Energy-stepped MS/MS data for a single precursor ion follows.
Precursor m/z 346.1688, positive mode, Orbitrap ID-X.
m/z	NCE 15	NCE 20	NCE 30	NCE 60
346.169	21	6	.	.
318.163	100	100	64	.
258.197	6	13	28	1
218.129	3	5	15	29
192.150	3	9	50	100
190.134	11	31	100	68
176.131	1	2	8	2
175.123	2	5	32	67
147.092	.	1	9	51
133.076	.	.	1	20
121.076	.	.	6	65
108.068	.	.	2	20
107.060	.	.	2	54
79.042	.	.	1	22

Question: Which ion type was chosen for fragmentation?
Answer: [M+H]+
Question: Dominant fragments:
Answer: 218.129 C12H16N3O+; 192.150 C11H18N3+; 190.134 C11H16N3+; 175.123 C11H15N2+; 147.092 C9H11N2+; 133.076 C8H9N2+; 121.076 C7H9N2+; 108.068 C6H8N2+
Question: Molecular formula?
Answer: C17H23N5OS
Question: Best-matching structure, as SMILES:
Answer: CCCc1nnsc1C(=O)NCC1CCN(c2ccncc2)CC1
